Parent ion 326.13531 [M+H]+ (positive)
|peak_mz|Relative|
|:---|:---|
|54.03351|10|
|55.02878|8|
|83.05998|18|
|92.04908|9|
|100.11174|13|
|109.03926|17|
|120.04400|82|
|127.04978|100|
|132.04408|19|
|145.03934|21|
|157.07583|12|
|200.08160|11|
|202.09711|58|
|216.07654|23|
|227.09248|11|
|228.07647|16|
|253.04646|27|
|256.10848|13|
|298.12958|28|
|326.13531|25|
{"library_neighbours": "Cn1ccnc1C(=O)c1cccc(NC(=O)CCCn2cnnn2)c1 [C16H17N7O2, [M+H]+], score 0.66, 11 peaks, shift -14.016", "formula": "C15H15N7O2", "fragments": "256.10848 C14H14N3O2+; 228.07647 C12H10N3O2+; 216.07654 C11H10N3O2+; 202.09711 C11H12N3O+; 132.04408 C8H6NO+; 120.04400 C7H6NO+; 109.03926 C5H5N2O+; 83.05998 C4H7N2+", "rdbe": "12", "smiles": "Cn1ccnc1C(=O)c1ccc(NC(=O)CCn2cnnn2)cc1", "instrument": "Orbitrap ID-X", "collision_energy": "merged NCE 20/30/60"}
